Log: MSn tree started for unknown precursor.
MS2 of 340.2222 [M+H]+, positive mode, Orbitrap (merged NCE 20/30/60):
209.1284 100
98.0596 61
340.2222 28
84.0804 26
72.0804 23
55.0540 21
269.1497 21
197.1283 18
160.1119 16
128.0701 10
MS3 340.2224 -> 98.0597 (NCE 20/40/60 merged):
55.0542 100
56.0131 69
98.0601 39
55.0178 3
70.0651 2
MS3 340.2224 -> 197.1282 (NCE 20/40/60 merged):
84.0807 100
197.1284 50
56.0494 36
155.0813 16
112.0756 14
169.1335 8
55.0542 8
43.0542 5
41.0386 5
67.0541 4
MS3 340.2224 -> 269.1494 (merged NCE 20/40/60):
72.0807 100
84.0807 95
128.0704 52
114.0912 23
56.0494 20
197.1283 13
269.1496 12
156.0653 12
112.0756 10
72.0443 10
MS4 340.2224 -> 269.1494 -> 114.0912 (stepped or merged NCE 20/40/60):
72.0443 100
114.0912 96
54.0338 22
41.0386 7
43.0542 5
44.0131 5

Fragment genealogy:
C17H30N3O4+ -(C12H22N2O3)-> C5H8NO+
C17H30N3O4+ -(C7H13NO2)-> C10H17N2O2+
C17H30N3O4+ -(C4H9N)-> C13H21N2O4+ -(C7H9NO3)-> C6H12NO+
formula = C17H29N3O4
smiles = CC(C)N(CCC(=O)O)C(=O)C1CCCN(C(=O)N2CCCC2)C1
